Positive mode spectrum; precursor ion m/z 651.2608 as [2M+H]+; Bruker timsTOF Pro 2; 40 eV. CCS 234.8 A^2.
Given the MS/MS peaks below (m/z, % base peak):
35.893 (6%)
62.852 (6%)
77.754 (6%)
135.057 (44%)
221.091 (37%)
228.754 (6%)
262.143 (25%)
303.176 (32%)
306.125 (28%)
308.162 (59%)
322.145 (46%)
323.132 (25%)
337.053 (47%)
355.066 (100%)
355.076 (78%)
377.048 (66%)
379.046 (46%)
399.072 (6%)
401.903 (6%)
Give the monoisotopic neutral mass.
325.1272
From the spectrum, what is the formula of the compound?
C12H21F2N3O3S
Calculated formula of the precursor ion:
C24H43F4N6O6S2+
Any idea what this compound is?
N-{[1-(difluoromethyl)cyclopropyl]methyl}-3-(ethylsulfamoyl)pyrrolidine-1-carboxamide
What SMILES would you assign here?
CCNS(=O)(=O)C1CCN(C(=O)NCC2(C(F)F)CC2)C1
